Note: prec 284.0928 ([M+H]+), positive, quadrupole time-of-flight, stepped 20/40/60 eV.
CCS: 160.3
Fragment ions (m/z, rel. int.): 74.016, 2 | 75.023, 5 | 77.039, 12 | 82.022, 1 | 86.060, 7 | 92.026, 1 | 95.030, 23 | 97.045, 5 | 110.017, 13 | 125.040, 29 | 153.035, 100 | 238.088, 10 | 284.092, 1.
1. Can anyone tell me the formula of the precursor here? C13H15FNO5+
2. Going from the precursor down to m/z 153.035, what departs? C5H9NO3
3. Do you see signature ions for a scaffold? 77.039 = phenyl
4. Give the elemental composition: C13H14FNO5
5. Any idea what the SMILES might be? COc1cc(C(=O)NC2CCOC2C(=O)O)ccc1F
